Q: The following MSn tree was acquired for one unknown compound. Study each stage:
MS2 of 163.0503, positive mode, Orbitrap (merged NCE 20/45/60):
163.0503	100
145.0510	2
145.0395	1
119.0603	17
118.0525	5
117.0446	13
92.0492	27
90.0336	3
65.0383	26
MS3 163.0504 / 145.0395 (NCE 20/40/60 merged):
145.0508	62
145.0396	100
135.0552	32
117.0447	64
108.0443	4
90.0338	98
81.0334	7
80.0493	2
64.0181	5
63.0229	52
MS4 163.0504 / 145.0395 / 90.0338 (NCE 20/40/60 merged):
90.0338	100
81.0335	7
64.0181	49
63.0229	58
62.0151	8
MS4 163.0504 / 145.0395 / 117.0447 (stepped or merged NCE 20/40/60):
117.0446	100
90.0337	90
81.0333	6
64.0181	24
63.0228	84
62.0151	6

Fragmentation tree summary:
C8H7N2O2+, minus H2O gives C8H5N2O+, minus C2HNO gives C6H4N+
C8H7N2O2+, minus H2O gives C8H5N2O+, minus CO gives C7H5N2+
1. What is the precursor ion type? [M+H]+
2. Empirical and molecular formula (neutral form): C8H6N2O2
3. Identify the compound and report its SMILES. c1cc(C(=O)O)cc2[nH]cnc12
